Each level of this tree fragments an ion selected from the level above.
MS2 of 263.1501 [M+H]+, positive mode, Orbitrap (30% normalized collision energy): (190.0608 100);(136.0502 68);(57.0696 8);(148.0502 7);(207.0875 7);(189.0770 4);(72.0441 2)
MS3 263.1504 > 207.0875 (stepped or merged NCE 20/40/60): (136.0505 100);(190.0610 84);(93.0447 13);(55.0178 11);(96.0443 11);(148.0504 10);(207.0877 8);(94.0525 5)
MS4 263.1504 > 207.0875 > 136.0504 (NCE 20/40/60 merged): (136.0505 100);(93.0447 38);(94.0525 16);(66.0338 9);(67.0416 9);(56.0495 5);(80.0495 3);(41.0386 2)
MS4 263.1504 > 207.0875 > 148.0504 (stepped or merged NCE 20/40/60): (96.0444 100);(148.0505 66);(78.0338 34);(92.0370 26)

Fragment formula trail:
C13H19N4O2+ -(C4H8)-> C9H11N4O2+ -(C3H5NO)-> C6H6N3O+
C13H19N4O2+ -(C4H8)-> C9H11N4O2+ -(C2H5NO)-> C7H6N3O+
FORMULA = C13H18N4O2
SMILES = CC(C)(C)NC(=O)CCn1nc2ccccn2c1=O
